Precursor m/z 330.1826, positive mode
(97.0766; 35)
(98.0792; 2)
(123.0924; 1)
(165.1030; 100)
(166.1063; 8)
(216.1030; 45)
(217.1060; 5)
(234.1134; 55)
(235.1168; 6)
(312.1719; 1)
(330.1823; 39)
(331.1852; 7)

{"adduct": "[M+H]+", "neutral_mass": "329.1739", "formula": "C18H23N3O3", "smiles": "n1c(C)cc(C)n1C(C)CC(=O)Nc1cc(C(=O)O)c(C)cc1C", "instrument": "Bruker timsTOF Pro 2", "collision_energy": "20 eV"}
